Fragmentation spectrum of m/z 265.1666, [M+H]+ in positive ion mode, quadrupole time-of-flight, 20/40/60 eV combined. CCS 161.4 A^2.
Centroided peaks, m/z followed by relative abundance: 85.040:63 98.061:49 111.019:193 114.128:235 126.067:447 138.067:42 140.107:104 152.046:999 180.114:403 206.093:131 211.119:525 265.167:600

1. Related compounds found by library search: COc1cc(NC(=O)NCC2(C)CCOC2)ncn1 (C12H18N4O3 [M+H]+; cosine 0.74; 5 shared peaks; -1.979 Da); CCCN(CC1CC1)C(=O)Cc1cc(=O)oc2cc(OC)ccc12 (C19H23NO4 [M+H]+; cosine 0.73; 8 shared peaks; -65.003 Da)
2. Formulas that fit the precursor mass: C10H21FN4O3 (-1.7 ppm), C13H20N4O2 (+2.6 ppm), C11H25N2O3P (-3.6 ppm), C13H28OS2 (+4.4 ppm), C12H24O6 (+7.7 ppm); 7 CHNOPSFCl formulas within 10 ppm
3. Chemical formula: C13H20N4O2
4. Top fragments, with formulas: 211.119 C9H15N4O2+; 152.046 C6H6N3O2+; 126.067 C5H8N3O+
5. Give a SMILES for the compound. C1CC1CN(CCC)C(=O)Nc1cc(OC)ncn1
